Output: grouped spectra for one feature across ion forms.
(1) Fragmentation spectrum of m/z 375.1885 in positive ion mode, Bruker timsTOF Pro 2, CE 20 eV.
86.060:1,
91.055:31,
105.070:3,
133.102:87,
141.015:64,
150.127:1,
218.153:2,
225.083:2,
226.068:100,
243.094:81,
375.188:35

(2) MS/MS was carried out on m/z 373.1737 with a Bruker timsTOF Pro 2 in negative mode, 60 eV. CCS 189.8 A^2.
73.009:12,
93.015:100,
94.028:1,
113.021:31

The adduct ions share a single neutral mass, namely 374.1812 from 375.1885 as [M+H]+; 374.1810 from 373.1737 as [M-H]-.
Question: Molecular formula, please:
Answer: C21H24F2N2O2
Question: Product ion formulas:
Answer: from the [M+H]+ precursor, 243.094 C11H13F2N2O2+, 226.068 C11H10F2NO2+, 141.015 C7H3F2O+
Question: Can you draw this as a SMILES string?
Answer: CC(C)C(NC(=O)CCCNC(=O)c1ccc(F)cc1F)c1ccccc1
Question: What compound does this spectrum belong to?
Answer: 4-[(2,4-difluorophenyl)formamido]-N-(2-methyl-1-phenylpropyl)butanamide
